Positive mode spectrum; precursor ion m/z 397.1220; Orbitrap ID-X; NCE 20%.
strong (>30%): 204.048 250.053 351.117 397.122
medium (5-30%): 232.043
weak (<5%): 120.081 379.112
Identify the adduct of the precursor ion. [M+H]+
Neutral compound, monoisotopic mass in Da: 396.1144
Write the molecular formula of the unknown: C21H20N2O4S
Functional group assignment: carboxylic acid, amide, methoxy, benzene ring, thiazole
Molecular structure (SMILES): c1ccc(CC(NC(=O)Cc2csc(-c3ccccc3OC)n2)C(=O)O)cc1
